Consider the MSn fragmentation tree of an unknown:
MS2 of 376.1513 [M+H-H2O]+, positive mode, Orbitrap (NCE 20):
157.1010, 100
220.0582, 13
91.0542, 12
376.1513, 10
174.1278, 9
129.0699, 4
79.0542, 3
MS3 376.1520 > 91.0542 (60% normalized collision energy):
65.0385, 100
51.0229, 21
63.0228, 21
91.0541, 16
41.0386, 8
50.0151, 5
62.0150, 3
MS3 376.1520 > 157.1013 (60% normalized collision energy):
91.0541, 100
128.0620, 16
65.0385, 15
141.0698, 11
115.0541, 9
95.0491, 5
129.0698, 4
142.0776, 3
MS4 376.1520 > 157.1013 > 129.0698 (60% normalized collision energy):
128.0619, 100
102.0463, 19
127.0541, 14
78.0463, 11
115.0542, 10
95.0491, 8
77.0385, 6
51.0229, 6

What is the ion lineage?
C21H21F3NO2+ -(C14H14F3NO2)-> C7H7+
C21H21F3NO2+ -(C9H8F3NO2)-> C12H13+ -(C2H4)-> C10H9+
Formula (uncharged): C21H22F3NO3
Any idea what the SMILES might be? C1CC(O)(c2ccccc2)CCC1NC(=O)Cc1ccc(OC(F)(F)F)cc1
